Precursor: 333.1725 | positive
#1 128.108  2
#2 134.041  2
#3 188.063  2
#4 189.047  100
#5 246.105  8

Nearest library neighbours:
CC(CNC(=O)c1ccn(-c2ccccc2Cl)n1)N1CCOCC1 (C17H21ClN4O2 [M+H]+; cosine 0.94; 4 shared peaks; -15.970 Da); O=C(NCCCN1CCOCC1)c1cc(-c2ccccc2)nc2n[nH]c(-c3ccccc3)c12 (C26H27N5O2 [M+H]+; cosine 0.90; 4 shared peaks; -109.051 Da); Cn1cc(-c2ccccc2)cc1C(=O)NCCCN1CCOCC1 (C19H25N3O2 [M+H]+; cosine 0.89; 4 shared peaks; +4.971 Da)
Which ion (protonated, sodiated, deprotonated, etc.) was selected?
[M+H]+
Determine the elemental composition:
C17H21FN4O2
Annotate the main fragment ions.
246.105 C13H13FN3O+; 189.047 C10H6FN2O+
Best-matching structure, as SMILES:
CC(CNC(=O)c1ccn(-c2ccc(F)cc2)n1)N1CCOCC1
Instrument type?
Bruker timsTOF Pro 2
Energy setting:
40 eV
Collision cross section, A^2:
183.0
